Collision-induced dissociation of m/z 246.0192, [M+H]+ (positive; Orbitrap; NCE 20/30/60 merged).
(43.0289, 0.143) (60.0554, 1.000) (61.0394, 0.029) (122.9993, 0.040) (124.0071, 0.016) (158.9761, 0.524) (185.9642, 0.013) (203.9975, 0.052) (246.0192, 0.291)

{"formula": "C9H9Cl2N3O", "class": "Halobenzenes", "name": "guanfacine", "smiles": "NC(N)=NC(=O)Cc1c(Cl)cccc1Cl"}
